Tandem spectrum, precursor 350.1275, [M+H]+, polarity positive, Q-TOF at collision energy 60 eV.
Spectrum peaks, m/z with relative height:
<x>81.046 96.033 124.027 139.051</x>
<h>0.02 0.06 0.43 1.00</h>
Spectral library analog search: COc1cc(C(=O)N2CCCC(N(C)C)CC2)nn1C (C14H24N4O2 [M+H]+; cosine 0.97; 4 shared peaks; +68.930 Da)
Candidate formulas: C17H20ClN3O3 (+2.6 ppm), C14H24Cl2F3NO (+4.4 ppm), C10H16F5N5O3 (+8.3 ppm); 81 CHNOPSFCl formulas within 10 ppm
Assigned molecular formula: C17H20ClN3O3
Identify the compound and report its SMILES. COc1cc(C(=O)N2CC(CO)C(c3ccc(Cl)cc3)C2)nn1C
